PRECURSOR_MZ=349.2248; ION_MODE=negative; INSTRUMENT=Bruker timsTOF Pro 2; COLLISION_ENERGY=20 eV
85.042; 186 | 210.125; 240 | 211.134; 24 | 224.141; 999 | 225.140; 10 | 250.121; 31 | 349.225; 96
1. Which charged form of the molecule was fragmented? [M-H]-
2. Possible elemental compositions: C18H30N4O3 (+0.8 ppm), C12H31N8O2P (+3.8 ppm), C16H29F3N4O (+7.8 ppm); 20 CHNOPSFCl formulas within 10 ppm
3. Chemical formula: C18H30N4O3
4. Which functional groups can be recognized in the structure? amide; urea
5. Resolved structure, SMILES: CCC(CC)c1cc(C(=O)NCCNC(=O)NC2CCCCC2)on1
